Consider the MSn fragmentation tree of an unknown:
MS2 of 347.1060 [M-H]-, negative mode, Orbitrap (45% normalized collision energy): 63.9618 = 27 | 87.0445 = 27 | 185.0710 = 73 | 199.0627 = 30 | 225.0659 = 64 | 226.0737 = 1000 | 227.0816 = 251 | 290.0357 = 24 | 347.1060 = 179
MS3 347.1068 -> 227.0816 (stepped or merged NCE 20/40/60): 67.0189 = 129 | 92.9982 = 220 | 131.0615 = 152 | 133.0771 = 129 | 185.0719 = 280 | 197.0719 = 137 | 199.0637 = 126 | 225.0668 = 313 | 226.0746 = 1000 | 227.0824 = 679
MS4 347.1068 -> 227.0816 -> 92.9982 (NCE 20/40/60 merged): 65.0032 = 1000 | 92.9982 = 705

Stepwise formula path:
C17H19N2O4S- -(C4H8O2S)-> C13H11N2O2- -(C8H10N2)-> C5HO2-
Question: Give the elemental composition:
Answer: C17H20N2O4S
Question: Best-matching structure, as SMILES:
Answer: CC(C)CS(=O)(=O)Nc1ccc2c(c1)N(C(=O)c1ccco1)CC2
